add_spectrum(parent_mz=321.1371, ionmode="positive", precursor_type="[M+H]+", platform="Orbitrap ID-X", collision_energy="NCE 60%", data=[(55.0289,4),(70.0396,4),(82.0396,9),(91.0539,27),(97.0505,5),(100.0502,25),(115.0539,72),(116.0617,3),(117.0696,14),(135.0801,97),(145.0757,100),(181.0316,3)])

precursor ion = C15H21N4O2S+
formula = C15H20N4O2S
smiles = CC(C)n1ncnc1CNS(=O)(=O)c1ccc2c(c1)CCC2
